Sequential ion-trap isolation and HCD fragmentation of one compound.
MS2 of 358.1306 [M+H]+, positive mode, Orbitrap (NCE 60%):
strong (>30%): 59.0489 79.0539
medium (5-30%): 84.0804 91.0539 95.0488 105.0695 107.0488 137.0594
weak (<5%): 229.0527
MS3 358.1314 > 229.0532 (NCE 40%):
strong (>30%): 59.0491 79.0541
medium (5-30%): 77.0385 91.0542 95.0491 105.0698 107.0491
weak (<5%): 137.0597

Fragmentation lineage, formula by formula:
C16H24NO6S+ -(C6H11NO2)-> C10H13O4S+
Based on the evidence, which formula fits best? C16H23NO6S. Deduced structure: COCCOc1ccc(S(=O)(=O)N2CCCC(C(=O)O)C2)cc1C.
